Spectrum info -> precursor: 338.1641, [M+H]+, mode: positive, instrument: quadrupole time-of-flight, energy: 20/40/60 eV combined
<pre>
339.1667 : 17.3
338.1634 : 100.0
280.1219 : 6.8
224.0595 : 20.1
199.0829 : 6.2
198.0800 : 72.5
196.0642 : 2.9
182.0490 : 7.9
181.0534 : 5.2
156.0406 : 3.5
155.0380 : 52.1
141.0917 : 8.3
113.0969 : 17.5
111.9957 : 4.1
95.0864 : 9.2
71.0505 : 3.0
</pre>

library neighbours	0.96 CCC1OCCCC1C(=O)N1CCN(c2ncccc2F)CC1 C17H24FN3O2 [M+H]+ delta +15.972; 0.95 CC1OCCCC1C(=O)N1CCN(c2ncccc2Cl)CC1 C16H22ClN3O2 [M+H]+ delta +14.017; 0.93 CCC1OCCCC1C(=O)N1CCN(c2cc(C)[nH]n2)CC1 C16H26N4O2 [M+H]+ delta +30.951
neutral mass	337.1557
candidate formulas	C10H24ClN9S (+1.3 ppm), C17H24ClN3O2 (+3.3 ppm), C10H18F3N9O (-5.4 ppm), C12H25Cl2N7 (+5.9 ppm), C18H19N5O2 (+8.7 ppm); 37 CHNOPSFCl formulas within 10 ppm
formula	C17H24ClN3O2
fragments	280.1219 C14H19ClN3O+; 224.0595 C10H11ClN3O+; 198.0800 C9H13ClN3+; 182.0490 C8H9ClN3+; 155.0380 C7H8ClN2+; 141.0917 C8H13O2+; 113.0969 C7H13O+; 95.0864 C7H11+
smiles	CCC1OCCCC1C(=O)N1CCN(c2ncccc2Cl)CC1
